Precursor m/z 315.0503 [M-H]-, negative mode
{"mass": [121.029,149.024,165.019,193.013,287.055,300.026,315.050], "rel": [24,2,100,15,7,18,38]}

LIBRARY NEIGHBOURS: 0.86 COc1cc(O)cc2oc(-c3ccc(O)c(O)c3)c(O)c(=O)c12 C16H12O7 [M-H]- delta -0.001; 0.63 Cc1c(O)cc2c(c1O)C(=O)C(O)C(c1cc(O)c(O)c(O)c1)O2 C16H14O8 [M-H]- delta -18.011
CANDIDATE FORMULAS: C16H12O7 (-2.3 ppm), C12H17ClN4S2 (-2.3 ppm), C11H9N8O2P (-3.3 ppm); 41 CHNOPSFCl formulas within 5 ppm
FORMULA: C16H12O7
FRAGMENTS: 300.026 C15H8O7-; 287.055 C15H11O6-; 193.013 C9H5O5-; 165.019 C8H5O4-
NEUTRAL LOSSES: CH3 (a methyl radical) to 300.026; CO (carbon monoxide) to 287.055
CLASS: Flavonoids / Flavones
NP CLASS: Shikimates and Phenylpropanoids / Flavonoids
GROUPS: phenol, methoxy, benzene ring
SMILES: COc1cc(O)c2c(=O)c(O)c(-c3ccc(O)c(O)c3)oc2c1
NAME: Rhamnetin
INSTRUMENT: Orbitrap ID-X
COLLISION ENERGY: NCE 30
